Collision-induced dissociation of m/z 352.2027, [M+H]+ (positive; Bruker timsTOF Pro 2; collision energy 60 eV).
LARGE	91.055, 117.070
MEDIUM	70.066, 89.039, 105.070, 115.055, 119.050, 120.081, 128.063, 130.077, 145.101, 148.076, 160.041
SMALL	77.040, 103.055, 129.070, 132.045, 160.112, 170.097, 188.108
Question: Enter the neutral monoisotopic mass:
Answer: 351.1947
Question: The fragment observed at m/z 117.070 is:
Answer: C9H9+
Question: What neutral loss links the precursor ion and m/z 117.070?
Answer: C12H17N3O2
Question: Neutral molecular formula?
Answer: C21H25N3O2
Question: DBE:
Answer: 11
Question: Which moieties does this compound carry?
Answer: amide; urea; benzene ring; pyrrolidine
Question: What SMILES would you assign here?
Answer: CNC(=O)c1cccc(CNC(=O)N2CCCC2Cc2ccccc2)c1
